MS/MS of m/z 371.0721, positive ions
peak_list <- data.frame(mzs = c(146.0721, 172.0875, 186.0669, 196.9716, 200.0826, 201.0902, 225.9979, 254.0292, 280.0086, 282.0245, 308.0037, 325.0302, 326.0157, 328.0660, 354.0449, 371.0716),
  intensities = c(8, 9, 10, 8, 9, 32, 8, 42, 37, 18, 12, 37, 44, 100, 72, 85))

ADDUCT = [M+H]+
NEUTRAL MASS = 370.0641
FORMULA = C14H19BrN4O3
FRAGMENTS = 354.0449 C14H17BrN3O3+; 328.0660 C13H19BrN3O2+; 326.0157 C12H13BrN3O3+; 280.0086 C11H11BrN3O+; 254.0292 C10H13BrN3+
SMILES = CCOC(=O)c1nc(N2CCCN(C(N)=O)CC2)ccc1Br
INSTRUMENT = Bruker timsTOF Pro 2
COLLISION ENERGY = stepped 20/40/60 eV
CCS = 170.8
